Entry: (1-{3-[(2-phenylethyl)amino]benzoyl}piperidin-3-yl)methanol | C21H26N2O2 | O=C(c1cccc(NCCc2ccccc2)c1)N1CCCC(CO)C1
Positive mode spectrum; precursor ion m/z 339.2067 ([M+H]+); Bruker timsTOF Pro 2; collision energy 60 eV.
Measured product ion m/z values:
mz = 170.097 105.058 104.050 180.081 181.088 105.070 153.070 155.073 194.097 169.089 178.078 195.104 77.039 196.111 179.084 78.047 79.054
intensity = 100 80 30 17 13 12 8 7 6 6 6 5 5 5 5 4 4
assignment = [C12H12N+] [C7H7N+] [C7H6N+] [C13H10N+] [C13H11N+] [C8H9+] - [C11H9N+] [C14H12N+] [C12H11N+] [C14H10+] [C14H13N+] [C6H5+] [C14H14N+] [C14H11+] [C6H6+] [C6H7+]
CCS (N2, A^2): 182.6
